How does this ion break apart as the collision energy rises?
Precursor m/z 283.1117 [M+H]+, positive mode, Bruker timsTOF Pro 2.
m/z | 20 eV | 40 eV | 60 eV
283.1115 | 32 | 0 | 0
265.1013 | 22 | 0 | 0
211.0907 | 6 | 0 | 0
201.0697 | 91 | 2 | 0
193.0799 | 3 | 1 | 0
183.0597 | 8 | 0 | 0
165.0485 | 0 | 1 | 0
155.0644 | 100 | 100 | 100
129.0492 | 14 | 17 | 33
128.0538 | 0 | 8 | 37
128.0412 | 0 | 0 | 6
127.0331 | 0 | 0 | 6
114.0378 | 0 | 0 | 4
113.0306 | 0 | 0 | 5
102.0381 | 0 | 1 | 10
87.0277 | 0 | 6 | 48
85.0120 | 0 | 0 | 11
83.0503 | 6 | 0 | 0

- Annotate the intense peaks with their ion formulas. 265.1013 C13H17N2O2S+, 201.0697 C8H13N2O2S+, 155.0644 C7H11N2S+, 129.0492 C5H9N2S+
- Which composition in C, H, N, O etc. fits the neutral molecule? C13H18N2O3S
- Molecular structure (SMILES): Cc1nc(NC(=O)C(C)OC(=O)C2CCC2)sc1C
